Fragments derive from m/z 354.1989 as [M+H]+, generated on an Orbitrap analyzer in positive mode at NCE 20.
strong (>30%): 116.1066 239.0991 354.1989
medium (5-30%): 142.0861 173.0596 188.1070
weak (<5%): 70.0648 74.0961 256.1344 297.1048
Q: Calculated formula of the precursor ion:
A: C18H26F2N3O2+
Q: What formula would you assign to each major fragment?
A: 239.0991 C12H13F2N2O+, 142.0861 C7H12NO2+, 116.1066 C6H14NO+
Q: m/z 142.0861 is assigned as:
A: C7H12NO2+
Q: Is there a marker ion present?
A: 70.0648 = pyrrolinium (proline/pyrrolidine immonium)
Q: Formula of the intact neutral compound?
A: C18H25F2N3O2
Q: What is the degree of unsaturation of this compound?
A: 7
Q: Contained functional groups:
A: methoxy; tertiary amine; urea; benzene ring; pyrrolidine; aryl fluoride
Q: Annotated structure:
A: COCC1CCN(C(=O)NC2CCN(C)C2c2ccc(F)c(F)c2)C1
Q: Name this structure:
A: N-[2-(3,4-difluorophenyl)-1-methylpyrrolidin-3-yl]-3-(methoxymethyl)pyrrolidine-1-carboxamide
